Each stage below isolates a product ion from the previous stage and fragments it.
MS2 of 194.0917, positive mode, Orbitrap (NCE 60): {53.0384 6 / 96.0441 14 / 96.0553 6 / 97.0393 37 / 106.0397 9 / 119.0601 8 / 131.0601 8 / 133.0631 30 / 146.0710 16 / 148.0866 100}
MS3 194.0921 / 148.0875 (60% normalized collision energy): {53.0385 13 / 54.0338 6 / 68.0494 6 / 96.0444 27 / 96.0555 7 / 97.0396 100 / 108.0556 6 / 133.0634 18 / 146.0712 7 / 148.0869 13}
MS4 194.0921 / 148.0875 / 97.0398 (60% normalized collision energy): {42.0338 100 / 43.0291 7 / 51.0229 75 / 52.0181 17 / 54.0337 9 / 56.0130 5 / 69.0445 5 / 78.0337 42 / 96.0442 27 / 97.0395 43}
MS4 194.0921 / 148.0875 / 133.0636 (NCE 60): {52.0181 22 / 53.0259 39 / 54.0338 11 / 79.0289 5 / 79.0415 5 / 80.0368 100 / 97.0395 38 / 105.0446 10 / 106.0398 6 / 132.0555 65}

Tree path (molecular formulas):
C9H12N3O2+, minus CH2O2 gives C8H10N3+, minus CH3 gives C7H7N3+
Precursor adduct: [M+H]+. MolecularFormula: C9H11N3O2. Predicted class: Carboxylic acids and derivatives. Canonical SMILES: O=C(O)C1CCCN1c1ncccn1.
